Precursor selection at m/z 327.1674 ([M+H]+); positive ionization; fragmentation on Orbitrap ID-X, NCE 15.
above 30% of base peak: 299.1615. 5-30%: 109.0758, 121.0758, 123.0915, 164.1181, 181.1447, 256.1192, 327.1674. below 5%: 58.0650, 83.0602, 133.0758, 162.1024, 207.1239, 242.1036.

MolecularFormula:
C15H18N8O
Connectivity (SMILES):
CN1CC(NC(=O)c2ccn3nnnc3c2)C(c2cncn2C)C1
